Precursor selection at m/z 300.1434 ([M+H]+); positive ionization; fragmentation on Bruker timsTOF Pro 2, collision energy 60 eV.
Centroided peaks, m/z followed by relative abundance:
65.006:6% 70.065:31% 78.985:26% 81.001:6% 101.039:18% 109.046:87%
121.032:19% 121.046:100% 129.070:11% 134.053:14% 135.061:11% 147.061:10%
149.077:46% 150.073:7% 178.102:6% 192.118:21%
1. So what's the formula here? C15H22FNO2S
2. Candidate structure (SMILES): CS(=O)(=O)CCCN1CCC(c2ccc(F)cc2)CC1
3. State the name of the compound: 4-(4-fluorophenyl)-1-(3-methanesulfonylpropyl)piperidine
